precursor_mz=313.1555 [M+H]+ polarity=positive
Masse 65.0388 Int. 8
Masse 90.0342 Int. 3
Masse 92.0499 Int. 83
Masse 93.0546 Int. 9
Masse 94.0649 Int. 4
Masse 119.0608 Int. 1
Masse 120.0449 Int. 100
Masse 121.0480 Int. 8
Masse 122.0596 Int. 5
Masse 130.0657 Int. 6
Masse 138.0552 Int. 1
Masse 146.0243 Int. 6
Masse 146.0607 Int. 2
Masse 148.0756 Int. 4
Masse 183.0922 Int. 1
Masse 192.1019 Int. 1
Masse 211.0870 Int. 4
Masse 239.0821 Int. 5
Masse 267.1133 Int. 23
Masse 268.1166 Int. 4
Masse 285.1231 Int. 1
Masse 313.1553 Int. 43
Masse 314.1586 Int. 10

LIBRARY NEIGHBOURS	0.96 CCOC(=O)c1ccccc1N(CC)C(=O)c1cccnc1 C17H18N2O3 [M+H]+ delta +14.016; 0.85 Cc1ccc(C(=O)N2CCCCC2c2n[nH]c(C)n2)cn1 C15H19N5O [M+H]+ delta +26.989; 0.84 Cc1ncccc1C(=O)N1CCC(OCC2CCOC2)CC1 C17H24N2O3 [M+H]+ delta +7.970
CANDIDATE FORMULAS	C11H26ClN4O2P (+0.1 ppm), C9H22FN6O3P (+2.3 ppm), C18H20N2O3 (+2.7 ppm), C13H21ClN6O (+5.4 ppm); 36 CHNOPSFCl formulas within 10 ppm
FORMULA	C18H20N2O3
NEUTRAL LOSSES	C2H6O (ethanol) to 267.1133
SMILES	CCOC(=O)c1ccccc1N(CC)C(=O)c1cncc(C)c1
NAME	ethyl 2-(N-ethyl-5-methylpyridine-3-amido)benzoate
INSTRUMENT	Bruker timsTOF Pro 2
COLLISION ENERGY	20/40/60 eV combined
CCS	173.6
